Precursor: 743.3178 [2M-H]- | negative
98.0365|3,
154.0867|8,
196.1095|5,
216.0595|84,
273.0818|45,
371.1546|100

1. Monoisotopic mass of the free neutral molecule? 372.1620
2. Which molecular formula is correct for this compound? C19H24N4O2S
3. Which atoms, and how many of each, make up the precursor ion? C38H47N8O4S2-
4. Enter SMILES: CC(C)CCC(=O)NCC(=O)Nc1nnc(C2(c3ccccc3)CC2)s1
5. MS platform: Bruker timsTOF Pro 2
6. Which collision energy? 60 eV
7. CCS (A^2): 279.4
